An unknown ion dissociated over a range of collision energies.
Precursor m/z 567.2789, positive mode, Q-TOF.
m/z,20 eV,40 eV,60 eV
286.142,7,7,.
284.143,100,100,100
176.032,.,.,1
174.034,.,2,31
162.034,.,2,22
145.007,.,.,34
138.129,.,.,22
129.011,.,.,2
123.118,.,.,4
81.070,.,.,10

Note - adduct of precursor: [2M+H]+. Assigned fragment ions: 145.007 C4H5N2O2S+; 138.129 C9H16N+; 81.070 C6H9+. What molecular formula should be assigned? C13H21N3O2S. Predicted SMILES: Cn1cnc(S(=O)(=O)N2CCC3(CCCCC3)C2)c1.
